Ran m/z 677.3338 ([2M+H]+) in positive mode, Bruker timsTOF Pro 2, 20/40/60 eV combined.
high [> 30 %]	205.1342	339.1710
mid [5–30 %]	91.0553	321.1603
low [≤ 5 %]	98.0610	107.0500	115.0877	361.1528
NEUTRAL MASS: 338.1630
FORMULA: C20H22N2O3
RDBE: 11
SMILES: O=C(Cc1ccccc1O)NCC1CC(=O)N(Cc2ccccc2)C1
NAME: N-[(1-benzyl-5-oxopyrrolidin-3-yl)methyl]-2-(2-hydroxyphenyl)acetamide
